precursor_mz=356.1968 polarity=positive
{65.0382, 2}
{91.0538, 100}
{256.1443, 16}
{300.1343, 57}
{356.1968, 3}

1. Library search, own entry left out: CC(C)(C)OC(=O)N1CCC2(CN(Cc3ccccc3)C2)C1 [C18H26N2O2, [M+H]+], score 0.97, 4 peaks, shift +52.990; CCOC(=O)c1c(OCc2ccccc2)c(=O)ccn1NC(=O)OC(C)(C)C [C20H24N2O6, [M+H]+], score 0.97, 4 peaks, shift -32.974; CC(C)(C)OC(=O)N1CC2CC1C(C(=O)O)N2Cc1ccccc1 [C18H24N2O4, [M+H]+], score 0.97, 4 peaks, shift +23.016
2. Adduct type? [M+H]+
3. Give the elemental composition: C20H25N3O3
4. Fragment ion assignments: 300.1343 C16H18N3O3+; 256.1443 C15H18N3O+; 91.0538 C7H7+
5. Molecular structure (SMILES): CC(C)(C)n1nc(C2CCC(=O)C2)cc1NC(=O)OCc1ccccc1
6. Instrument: Orbitrap ID-X
7. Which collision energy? NCE 15/20/60 merged
